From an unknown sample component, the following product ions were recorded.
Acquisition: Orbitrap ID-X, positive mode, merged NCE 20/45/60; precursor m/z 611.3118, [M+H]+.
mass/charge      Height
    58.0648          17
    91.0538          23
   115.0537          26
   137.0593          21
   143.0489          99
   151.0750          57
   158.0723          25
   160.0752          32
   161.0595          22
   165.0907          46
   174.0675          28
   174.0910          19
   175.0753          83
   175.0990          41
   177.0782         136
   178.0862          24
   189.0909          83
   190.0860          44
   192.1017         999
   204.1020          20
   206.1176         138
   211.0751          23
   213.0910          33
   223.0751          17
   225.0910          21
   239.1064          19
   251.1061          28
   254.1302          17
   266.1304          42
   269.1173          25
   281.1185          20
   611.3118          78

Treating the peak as [M+H]+ leaves a neutral of 611.3118 - 1.0073 = 610.3045 Da.
Within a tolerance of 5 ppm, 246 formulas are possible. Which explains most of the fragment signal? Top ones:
C29H44ClFN6O5 -0.1 ppm, 100%
C37H42N2O6 +0.4 ppm, 100%
C30H42N8O4S -0.7 ppm, 100%
Result: C37H42N2O6 (+0.4 ppm, RDBE 18). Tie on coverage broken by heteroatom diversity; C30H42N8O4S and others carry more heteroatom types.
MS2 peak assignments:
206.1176 C12H16NO2+, loss of C25H27NO4
192.1017 C11H14NO2+, loss of C26H29NO4
177.0782 C10H11NO2+, loss of C27H32NO4
175.0753 C11H11O2+, loss of C26H32N2O4
143.0489 C10H7O+, loss of C27H36N2O5
Identified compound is Daurisoline; C37H42N2O6; N1(C)CCc2cc(OC)c(OC)cc2C1Cc1ccc(Oc2cc(CC3c4cc(O)c(OC)cc4CCN3C)ccc2O)cc1
Which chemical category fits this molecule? Isoquinolines and derivatives / Benzylisoquinolines
